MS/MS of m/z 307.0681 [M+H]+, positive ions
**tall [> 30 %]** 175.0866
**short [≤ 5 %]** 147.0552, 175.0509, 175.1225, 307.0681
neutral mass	306.0609
candidate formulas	C13H14N4OS2 (-0.3 ppm), C12H13ClF6 (-0.6 ppm), C20H12ClF (-1.1 ppm), C8H9F3N8S (-4.8 ppm), C17H13ClF2O (-4.8 ppm); 40 CHNOPSFCl formulas within 5 ppm
formula	C13H14N4OS2
smiles	Cc1nnc(SCCCn2c(=O)[nH]c3ccccc32)s1
instrument	Orbitrap ID-X
collision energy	NCE 20%
